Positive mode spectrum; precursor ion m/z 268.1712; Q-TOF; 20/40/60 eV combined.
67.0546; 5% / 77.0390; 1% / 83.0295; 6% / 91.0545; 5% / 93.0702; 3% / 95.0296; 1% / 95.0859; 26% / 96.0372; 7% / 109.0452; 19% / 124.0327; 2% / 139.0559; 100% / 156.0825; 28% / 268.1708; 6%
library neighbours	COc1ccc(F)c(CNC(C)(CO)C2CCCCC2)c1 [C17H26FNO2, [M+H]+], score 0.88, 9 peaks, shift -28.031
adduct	[M+H]+
formula	C15H22FNO2
fragments	156.0825 C8H11FNO+; 139.0559 C8H8FO+; 109.0452 C7H6F+; 96.0372 C6H5F+; 95.0859 C7H11+
diagnostic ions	109.0452 = fluorobenzyl, 91.0545 = benzyl/tropylium
smiles	COc1ccc(F)c(CNC2(CCO)CCCC2)c1
name	2-(1-{[(2-fluoro-5-methoxyphenyl)methyl]amino}cyclopentyl)ethan-1-ol
